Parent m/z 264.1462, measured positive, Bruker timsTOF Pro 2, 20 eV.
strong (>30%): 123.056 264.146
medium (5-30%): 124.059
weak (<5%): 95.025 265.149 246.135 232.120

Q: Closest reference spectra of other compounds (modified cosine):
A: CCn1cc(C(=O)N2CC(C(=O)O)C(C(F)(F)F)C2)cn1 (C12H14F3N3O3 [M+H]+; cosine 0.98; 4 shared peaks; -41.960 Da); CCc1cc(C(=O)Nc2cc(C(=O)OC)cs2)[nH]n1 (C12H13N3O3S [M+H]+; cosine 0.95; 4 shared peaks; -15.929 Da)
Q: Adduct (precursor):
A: [M+H]+
Q: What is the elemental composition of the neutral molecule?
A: C12H17N5O2
Q: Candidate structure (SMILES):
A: CCn1ccc(C(=O)Nc2cnn(CCOC)c2)n1
Q: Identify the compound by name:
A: 1-ethyl-N-[1-(2-methoxyethyl)-1H-pyrazol-4-yl]-1H-pyrazole-3-carboxamide
